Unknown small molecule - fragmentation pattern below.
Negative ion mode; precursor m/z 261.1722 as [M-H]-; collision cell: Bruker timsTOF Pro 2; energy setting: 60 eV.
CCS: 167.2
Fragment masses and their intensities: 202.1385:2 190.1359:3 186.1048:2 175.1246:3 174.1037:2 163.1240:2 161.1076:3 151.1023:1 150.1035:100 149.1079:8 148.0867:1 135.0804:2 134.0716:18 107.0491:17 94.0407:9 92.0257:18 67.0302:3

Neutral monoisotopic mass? 262.1794. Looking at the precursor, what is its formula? C14H21N4O-. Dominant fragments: 150.1035 C8H12N3-, 149.1079 C9H13N2-, 134.0716 C7H8N3-, 94.0407 C4H4N3-, 92.0257 C4H2N3-. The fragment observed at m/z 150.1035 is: C8H12N3-. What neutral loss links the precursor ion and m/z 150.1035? C6H9NO. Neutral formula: C14H22N4O. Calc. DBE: 6. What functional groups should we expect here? amide, aniline nitrogen, pyrimidine. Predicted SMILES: c1cnc(C(C)(C)C)nc1NC1CCCC1C(N)=O.
